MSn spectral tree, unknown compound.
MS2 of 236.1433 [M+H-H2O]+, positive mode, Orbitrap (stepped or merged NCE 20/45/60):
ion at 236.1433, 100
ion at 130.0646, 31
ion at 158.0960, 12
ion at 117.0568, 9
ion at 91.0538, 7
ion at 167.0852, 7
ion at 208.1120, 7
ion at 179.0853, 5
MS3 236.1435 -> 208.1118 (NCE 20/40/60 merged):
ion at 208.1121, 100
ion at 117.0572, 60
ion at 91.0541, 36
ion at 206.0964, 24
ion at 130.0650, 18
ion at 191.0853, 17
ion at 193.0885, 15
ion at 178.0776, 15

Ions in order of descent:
C17H18N+ -(C2H4)-> C15H14N+
{"formula": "C17H19NO", "smiles": "OC(c1ccccc1)(c1ccccc1)C1CCCN1"}
